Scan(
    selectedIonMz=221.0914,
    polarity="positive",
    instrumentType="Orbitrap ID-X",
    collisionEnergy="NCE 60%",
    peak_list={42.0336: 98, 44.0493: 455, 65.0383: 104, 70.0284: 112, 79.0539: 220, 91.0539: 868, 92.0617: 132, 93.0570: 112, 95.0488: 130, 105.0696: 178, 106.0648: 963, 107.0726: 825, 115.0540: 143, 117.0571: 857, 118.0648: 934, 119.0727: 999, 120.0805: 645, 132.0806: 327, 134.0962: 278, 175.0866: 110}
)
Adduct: [M+H]+
Formula: C11H12N2O3
Fragments: 120.0805 C8H10N+, 119.0727 C8H9N+, 118.0648 C8H8N+, 117.0571 C8H7N+, 107.0726 C7H9N+, 106.0648 C7H8N+, 91.0539 C7H7+, 44.0493 C2H6N+
Smiles: Cc1cc(C(=O)O)ccc1N1CCNC1=O
